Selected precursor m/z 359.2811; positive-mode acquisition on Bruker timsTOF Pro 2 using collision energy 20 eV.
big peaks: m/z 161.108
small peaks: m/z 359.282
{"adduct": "[M+H]+", "candidate_formulas": "C21H34N4O (+1.6 ppm), C14H31FN10 (+5.9 ppm), C21H39FOS (+9.1 ppm); 11 CHNOPSFCl formulas within 10 ppm", "formula": "C21H34N4O", "smiles": "CC(C)C1N(C)CC12CC(O)C(NCc1ccc(N3CCCC3)nc1)C2"}
